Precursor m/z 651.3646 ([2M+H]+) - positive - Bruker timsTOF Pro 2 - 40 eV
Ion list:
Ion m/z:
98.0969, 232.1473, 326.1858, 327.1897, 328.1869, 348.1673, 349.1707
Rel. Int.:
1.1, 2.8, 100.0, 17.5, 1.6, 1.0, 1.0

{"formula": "C19H23N3O2", "fragments": "326.1858 C19H24N3O2+", "smiles": "O=C(c1n[nH]c2c1CCC2)N1CCCC(COc2ccccc2)C1"}
